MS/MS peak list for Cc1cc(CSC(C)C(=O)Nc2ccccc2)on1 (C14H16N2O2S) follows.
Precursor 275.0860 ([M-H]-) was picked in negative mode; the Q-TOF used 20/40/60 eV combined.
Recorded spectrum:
# STRONG (30-100%)
92.051 [C6H6N-] 115.023
# MEDIUM (5-30%)
122.062 [C7H8NO-] 128.018 [C5H6NOS-] 148.076 [C9H10NO-] 188.072 275.086 [C14H15N2O2S-]
# WEAK (0-5%)
146.060 [C9H8NO-] 148.082 178.033 [C9H8NOS-] 241.099
Collision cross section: 163.6
